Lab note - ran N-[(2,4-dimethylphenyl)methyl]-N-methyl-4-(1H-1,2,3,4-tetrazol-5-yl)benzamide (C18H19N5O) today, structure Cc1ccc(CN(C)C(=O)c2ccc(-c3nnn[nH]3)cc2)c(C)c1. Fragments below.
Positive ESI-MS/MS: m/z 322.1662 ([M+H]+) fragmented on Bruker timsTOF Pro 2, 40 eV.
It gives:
91.0551 (10.0) <C7H7+>
103.0552 (2.0) <C8H7+>
117.0705 (2.8) <C9H9+>
119.0861 (100.0) <C9H11+>
145.0404 (10.6)
